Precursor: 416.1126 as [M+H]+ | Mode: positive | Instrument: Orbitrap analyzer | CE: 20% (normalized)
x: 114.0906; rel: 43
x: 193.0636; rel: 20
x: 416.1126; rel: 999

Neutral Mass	415.1058
Formula	C17H25N3O3S3
Precursor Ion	C17H26N3O3S3+
Fragments	114.0906 C6H12NO+
Groups	tertiary amine, sulfonamide, morpholine, thiophene, thiazole
Smiles	CC(C)Cc1csc(-c2csc(S(=O)(=O)NCCN3CCOCC3)c2)n1
Name	4-[4-(2-METHYLPROPYL)-1,3-THIAZOL-2-YL]-N-[2-(MORPHOLIN-4-YL)ETHYL]THIOPHENE-2-SULFONAMIDE
